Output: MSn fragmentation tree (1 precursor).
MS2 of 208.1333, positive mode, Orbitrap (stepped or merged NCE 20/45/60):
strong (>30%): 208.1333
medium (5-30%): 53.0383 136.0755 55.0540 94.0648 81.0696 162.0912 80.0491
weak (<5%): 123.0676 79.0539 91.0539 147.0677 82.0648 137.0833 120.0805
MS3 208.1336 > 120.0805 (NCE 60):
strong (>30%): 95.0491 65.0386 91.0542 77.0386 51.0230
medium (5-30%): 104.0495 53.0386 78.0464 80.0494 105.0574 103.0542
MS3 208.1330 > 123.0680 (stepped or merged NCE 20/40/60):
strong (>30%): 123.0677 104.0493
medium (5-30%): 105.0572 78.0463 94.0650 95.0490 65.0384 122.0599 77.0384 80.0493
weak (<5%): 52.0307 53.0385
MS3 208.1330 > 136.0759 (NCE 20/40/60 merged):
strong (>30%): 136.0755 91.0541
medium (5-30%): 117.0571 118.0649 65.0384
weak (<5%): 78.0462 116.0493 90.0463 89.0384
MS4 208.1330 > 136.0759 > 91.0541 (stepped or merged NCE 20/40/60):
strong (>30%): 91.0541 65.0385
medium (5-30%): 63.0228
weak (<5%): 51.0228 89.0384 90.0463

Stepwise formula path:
C12H18NO2+ -(C4H8O2)-> C8H10N+
C12H18NO2+ -(C5H9O)-> C7H9NO+
C12H18NO2+ -(C4H8O)-> C8H10NO+ -(CH3NO)-> C7H7+
Which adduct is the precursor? [M+H]+. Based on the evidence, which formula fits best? C12H17NO2. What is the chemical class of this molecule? Hydropyridines. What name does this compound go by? Ciclopirox. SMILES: Cc1cc(C2CCCCC2)n(O)c(=O)c1.
